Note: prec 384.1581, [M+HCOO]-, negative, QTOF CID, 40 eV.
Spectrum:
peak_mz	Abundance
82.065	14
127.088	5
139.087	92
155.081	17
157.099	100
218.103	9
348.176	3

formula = C16H22FN3O4
smiles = CNC(=O)CC1CN(C(=O)NCc2c(F)cccc2OC)CC1O
